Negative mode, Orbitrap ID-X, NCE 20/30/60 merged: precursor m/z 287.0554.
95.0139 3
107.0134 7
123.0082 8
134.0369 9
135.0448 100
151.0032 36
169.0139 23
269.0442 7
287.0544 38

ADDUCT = [M-H]-
NEUTRAL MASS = 288.0634
CANDIDATE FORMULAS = C10H21ClO3S2 (+2.1 ppm), C15H12O6 (-2.5 ppm), C9H21O4PS2 (+2.7 ppm), C6H11F3N6O2S (+3.6 ppm); 25 CHNOPSFCl formulas within 5 ppm
FORMULA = C15H12O6
CLASS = Phenylpropanoids and polyketides > Linear 1,3-diarylpropanoids > Chalcones and dihydrochalcones
SMILES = O=C(C=Cc1ccc(O)c(O)c1)c1ccc(O)c(O)c1O
NAME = Okanin
REPORTED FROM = Cacia confusa, Acacia confusa, Bidens pilosa, Bidens frondosa and others
